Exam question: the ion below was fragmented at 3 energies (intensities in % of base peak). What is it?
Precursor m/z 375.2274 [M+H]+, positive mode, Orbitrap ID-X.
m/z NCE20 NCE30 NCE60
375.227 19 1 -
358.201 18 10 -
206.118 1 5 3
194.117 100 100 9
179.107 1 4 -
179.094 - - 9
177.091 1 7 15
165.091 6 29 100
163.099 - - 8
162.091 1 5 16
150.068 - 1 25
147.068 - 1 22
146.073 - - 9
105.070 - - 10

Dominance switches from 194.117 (C11H16NO2+) to 165.091 (C10H13O2+) across the collision energy range.
Fragments	358.201 C21H28NO4+, 194.117 C11H16NO2+, 177.091 C11H13O2+, 165.091 C10H13O2+, 162.091 C10H12NO+, 150.068 C9H10O2+, 147.068 C9H9NO+
Formula	C21H30N2O4
Smiles	COc1cc(CCN)c(Cc2cc(OC)c(OC)cc2CCN)cc1OC
